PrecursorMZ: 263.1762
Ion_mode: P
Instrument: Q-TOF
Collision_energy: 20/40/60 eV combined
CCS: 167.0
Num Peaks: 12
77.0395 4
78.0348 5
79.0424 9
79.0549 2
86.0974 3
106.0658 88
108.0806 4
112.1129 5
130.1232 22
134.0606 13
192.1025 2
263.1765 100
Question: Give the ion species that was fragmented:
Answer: [M+H]+
Question: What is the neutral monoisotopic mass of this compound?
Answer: 262.1681
Question: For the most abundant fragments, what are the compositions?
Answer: 134.0606 C8H8NO+; 130.1232 C7H16NO+; 112.1129 C7H14N+; 106.0658 C7H8N+; 79.0424 C5H5N+
Question: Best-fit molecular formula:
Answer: C15H22N2O2
Question: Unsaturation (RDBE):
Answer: 6
Question: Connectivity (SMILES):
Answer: c1ccc(C(C)C(=O)N2CCCOC(C)(C)C2)cn1
